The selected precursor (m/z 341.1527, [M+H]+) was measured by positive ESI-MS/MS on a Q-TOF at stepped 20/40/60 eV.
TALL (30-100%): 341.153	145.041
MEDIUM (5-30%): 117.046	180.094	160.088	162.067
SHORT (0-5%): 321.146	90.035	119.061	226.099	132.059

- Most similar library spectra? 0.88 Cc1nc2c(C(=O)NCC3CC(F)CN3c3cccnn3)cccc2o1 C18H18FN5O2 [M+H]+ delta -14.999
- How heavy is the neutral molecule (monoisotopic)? 340.1448
- MolecularFormula: C17H17FN6O
- Parent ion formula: C17H18FN6O+
- Annotate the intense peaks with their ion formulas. 321.146 C17H17N6O+; 180.094 C9H11FN3+; 162.067 C8H8N3O+; 145.041 C8H5N2O+
- Detected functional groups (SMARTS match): amide, pyridine, pyrrolidine, imidazole
- Putative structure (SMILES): O=C(NCC1CC(F)CN1c1cccnn1)c1ccc2nccn2c1
- Name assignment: N-{[(2S,4S)-4-fluoro-1-(pyridazin-3-yl)pyrrolidin-2-yl]methyl}imidazo[1,2-a]pyridine-6-carboxamide
